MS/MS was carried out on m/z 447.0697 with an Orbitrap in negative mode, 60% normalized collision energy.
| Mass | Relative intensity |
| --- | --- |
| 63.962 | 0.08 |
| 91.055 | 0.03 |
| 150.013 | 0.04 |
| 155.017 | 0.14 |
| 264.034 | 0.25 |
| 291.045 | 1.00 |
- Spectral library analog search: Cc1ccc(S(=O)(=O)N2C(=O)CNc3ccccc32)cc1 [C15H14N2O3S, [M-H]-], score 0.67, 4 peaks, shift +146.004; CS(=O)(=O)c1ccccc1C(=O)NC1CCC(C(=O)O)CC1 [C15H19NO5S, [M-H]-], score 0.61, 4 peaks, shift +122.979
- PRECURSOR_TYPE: [M-H]-
- Give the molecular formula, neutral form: C21H16N6O2S2
- Identify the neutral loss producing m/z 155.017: C14H8N6S
- Which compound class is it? Benzene and substituted derivatives / Toluenes
- Deduced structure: Cc1ccc(S(=O)(=O)Nc2nc3ccccc3nc2Nc2ccc3nsnc3c2)cc1
